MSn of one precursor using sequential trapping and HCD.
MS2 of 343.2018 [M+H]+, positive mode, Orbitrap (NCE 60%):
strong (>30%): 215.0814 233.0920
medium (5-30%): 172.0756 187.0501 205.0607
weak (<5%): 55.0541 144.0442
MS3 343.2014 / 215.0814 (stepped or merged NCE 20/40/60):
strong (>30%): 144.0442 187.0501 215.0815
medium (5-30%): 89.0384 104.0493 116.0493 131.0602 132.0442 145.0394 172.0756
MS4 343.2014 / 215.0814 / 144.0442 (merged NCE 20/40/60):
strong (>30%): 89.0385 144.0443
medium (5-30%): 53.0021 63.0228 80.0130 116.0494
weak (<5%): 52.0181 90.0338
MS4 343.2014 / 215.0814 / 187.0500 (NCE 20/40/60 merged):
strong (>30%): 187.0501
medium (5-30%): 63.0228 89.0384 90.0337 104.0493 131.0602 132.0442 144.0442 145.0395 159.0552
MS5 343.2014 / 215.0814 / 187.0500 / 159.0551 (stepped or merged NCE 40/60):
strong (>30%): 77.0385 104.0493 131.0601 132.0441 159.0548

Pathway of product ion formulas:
C20H27N2O3+, minus C8H16O gives C12H11N2O2+, minus C2H4 gives C10H7N2O2+, minus CO gives C9H7N2O+
{"formula": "C20H26N2O3", "smiles": "CCOC(=O)c1cnc2ccc(OCC)cc2c1NC1CCCCC1"}
